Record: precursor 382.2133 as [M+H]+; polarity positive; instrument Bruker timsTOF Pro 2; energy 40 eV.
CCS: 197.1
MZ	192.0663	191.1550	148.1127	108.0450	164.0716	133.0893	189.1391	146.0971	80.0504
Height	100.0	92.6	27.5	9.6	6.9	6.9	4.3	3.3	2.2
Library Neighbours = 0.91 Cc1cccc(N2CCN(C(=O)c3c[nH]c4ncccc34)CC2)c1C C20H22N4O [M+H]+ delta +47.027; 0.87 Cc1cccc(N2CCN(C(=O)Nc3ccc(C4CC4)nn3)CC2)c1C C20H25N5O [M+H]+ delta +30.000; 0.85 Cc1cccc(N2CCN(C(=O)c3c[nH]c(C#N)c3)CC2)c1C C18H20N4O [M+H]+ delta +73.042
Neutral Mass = 381.2052
Formula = C22H27N3O3
Rdbe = 11
Smiles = CCC(=O)Nc1ccc(O)c(C(=O)N2CCN(c3cccc(C)c3C)CC2)c1
